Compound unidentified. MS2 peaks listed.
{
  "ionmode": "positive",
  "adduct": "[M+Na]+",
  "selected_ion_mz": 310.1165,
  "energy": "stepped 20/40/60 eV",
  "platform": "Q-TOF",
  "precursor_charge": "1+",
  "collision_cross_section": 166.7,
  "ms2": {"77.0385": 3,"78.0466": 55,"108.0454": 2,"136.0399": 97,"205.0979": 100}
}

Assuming [M+Na]+, what neutral mass results? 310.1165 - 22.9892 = 287.1273 Da.
Taking C15H17N3O3 from the 29 candidates at 10 ppm (+1.0 ppm error, RDBE 9).
Peak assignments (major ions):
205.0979 C11H13N2O2+, loss of C4H4NNaO
136.0399 C7H6NO2+, loss of C8H11N2NaO
78.0466 C6H6+, loss of C9H11N3NaO3
77.0385 C6H5+, loss of C9H12N3NaO3; phenyl
Substructures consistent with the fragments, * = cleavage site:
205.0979 *CN(Cc1ccccc1[N+](=O)[O-])C1CC1
136.0399 *Cc1ccccc1[N+](=O)[O-]
78.0466 *c1ccccc1*
77.0385 *c1ccccc1*
Here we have N-[(5-methyl-1,2-oxazol-3-yl)methyl]-N-[(2-nitrophenyl)methyl]cyclopropanamine, C15H17N3O3, whose SMILES is Cc1cc(CN(Cc2ccccc2[N+](=O)[O-])C2CC2)no1.
